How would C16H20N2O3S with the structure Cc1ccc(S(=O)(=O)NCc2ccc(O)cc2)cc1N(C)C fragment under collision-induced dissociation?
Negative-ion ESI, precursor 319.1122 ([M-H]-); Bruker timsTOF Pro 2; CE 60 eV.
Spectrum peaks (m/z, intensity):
High: [118.029]
Mid: [63.964, 120.045, 134.062, 136.077]
CCS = 180.2
